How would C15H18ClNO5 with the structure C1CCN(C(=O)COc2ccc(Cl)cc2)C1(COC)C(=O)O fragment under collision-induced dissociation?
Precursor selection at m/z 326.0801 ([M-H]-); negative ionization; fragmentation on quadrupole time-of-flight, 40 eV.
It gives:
dominant [30-100%]: 126.9955 [C6H4ClO-]. intermediate [5-30%]: 82.0662 [C5H8N-] 166.9903 [C8H4ClO2-]. minor [0-5%]: 80.0500 [C5H6N-].
CCS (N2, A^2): 175.5
